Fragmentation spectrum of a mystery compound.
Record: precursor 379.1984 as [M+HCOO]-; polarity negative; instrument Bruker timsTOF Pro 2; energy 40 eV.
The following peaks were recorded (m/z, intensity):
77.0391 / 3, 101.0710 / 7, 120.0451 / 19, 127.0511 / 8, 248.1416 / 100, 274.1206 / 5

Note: [M+HCOO]- assumed; M = 379.1984 - 44.9982 = 334.2002 Da.
A 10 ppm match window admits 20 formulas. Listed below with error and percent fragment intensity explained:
C17H26N4O3 -0.9 ppm, 100%
C13H22N10O +7.2 ppm, 100%
C15H23FN8 -8.3 ppm, 100%
On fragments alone C17H26N4O3 and C13H22N10O are a draw. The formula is C17H26N4O3 (-0.9 ppm, RDBE 7).
Given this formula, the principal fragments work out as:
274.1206 C14H16N3O3-, loss of C4H11NO2
248.1416 C13H18N3O2-, loss of C5H9NO3
127.0511 C5H7N2O2-, loss of C13H20N2O3
120.0451 C7H6NO-, loss of C11H21N3O4
101.0710 C4H9N2O-, loss of C14H18N2O4
77.0391 C6H5-, loss of C12H22N4O5
Fragment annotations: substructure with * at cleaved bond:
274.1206 *C(=O)NC(C)(C)C(=O)NCCNC(=O)c1ccccc1
248.1416 *NC(C)(C)C(=O)NCCNC(=O)c1ccccc1
120.0451 *NC(=O)c1ccccc1
101.0710 *NC(=O)NCCC
Top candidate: 2-methyl-N-[2-(phenylformamido)ethyl]-2-[(propylcarbamoyl)amino]propanamide, C17H26N4O3, SMILES C(=O)(NCCNC(=O)c1ccccc1)C(C)(C)NC(=O)NCCC
